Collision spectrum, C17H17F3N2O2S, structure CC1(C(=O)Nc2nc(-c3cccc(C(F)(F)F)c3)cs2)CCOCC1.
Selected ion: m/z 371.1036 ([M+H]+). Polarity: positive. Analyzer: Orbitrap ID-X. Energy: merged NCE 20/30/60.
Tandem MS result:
41.0384   4.1 <C3H5+>; 43.0177   13.0 <C2H3O+>; 43.0541   3.2 <C3H7+>
55.0540   4.8 <C4H7+>; 57.0332   3.0 <C3H5O+>; 69.0695   15.4 <C5H9+>
71.0852   2.2 <C5H11+>; 79.0538   4.6 <C6H7+>; 81.0695   25.1 <C6H9+>
99.0801   100.0 <C6H11O+>; 245.0353   5.9 <C10H8F3N2S+>; 371.1032   27.4 <C17H18F3N2O2S+>
